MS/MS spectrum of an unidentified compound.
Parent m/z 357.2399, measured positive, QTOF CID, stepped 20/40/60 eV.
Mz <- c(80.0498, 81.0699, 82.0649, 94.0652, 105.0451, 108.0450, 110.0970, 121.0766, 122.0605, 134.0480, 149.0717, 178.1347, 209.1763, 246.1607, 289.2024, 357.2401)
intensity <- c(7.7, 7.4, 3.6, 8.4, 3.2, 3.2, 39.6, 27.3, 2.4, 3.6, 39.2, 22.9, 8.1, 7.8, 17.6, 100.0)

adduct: [M+H]+
formula: C19H28N6O
rdbe: 9
groups: amide, tertiary amine, piperidine, pyrazole
smiles: CN(C(=O)C1CC1c1cnn(C)c1)C1CCN(CCn2cccn2)CC1
